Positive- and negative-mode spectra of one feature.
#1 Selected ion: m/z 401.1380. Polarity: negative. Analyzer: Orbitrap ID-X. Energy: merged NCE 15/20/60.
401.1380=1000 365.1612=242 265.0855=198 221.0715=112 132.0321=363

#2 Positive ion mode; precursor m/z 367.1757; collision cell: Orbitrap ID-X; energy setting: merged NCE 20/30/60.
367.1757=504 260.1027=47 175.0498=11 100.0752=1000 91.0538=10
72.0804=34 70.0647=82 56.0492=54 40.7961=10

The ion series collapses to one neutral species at 366.1686 from 401.1380 as [M+Cl]-, 366.1684 from 367.1757 as [M+H]+.
Q: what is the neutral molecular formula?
C20H22N4O3
Fragment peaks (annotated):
from the [M+Cl]- precursor, 365.1612 C20H21N4O3-
What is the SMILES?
c12ccc(NC(=O)NCc3ccccc3)cc1c(CN1CCOCC1)no2
